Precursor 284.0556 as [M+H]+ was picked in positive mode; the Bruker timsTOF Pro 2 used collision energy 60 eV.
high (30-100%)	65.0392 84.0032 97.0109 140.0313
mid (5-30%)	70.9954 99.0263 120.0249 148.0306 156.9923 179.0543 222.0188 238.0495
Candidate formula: C13H11F2NO2S. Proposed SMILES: n1c(C(C)(C)C(=O)O)csc1-c1cc(F)ccc1F.
